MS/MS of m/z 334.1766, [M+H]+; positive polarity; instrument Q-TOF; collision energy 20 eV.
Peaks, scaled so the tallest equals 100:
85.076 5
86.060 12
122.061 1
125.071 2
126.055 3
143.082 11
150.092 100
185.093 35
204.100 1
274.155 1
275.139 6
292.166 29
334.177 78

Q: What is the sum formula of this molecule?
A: C17H23N3O4
Q: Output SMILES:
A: CCOc1ccc(N2CC(C(=O)NCCNC(C)=O)CC2=O)cc1
